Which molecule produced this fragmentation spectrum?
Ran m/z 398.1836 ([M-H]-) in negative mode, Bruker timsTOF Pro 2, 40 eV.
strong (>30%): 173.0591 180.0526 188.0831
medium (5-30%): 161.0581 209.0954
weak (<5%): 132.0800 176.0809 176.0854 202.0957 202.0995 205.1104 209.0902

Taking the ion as [M-H]-, the neutral mass is 398.1836 + 1.0073 = 399.1909 Da.
Note: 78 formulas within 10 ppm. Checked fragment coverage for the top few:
C20H25N5O4 +0.6 ppm, 100%
C17H26FN5O5 -2.3 ppm, 100%
C14H26N9O3P +3.1 ppm, 100%
Coverage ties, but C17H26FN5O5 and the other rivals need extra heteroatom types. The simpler C20H25N5O4 is right (+0.6 ppm; RDBE 11).
Assigned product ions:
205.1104 C10H13N4O-, loss of C10H11NO3
188.0831 C10H10N3O-, loss of C10H14N2O3
132.0800 C9H10N-, loss of C11H14N4O4
Structure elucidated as COc1ccc(CNC(=O)NCc2c(C)nc3c(c2C)c(=O)[nH]n3C)cc1OC; its formula is C20H25N5O4.
